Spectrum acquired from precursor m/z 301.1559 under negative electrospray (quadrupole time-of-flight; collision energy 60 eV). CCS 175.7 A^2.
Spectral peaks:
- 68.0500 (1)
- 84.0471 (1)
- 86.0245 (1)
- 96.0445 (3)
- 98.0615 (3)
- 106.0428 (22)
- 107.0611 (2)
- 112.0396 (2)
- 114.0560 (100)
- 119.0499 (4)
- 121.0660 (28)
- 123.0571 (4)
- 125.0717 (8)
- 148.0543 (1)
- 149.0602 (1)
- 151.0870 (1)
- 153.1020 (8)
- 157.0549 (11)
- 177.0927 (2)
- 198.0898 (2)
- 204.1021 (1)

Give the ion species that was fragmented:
[M-H]-
Formula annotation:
C17H22N2O3
Q: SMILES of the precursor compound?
CCc1ccc(O)c(C(=O)N2CCCC2C(=O)NC2CC2)c1
